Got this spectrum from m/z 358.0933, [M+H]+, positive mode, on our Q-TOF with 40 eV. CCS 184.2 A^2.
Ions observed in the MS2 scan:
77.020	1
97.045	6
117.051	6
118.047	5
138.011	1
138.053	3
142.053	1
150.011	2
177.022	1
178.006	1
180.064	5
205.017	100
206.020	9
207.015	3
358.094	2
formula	C16H15ClF3N3O
smiles	O=C(c1cnn(-c2cccc(Cl)c2)c1)N1CCC(C(F)(F)F)CC1
